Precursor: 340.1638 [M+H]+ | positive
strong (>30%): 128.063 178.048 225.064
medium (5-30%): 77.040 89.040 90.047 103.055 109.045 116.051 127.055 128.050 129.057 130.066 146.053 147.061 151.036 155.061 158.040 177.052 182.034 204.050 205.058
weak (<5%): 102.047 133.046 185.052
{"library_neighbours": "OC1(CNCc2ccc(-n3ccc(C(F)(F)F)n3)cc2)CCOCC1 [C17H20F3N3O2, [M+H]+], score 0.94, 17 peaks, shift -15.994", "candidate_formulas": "C17H20F3N3O (+2.0 ppm), C7H18F5N9O (+3.2 ppm), C14H24F3N3OS (-7.9 ppm); 42 CHNOPSFCl formulas within 10 ppm", "formula": "C17H20F3N3O", "smiles": "c1(CNC2CCC(O)CC2)ccc(-n2ccc(C(F)(F)F)n2)cc1", "instrument": "Bruker timsTOF Pro 2", "collision_energy": "60 eV", "ccs": "190.6"}
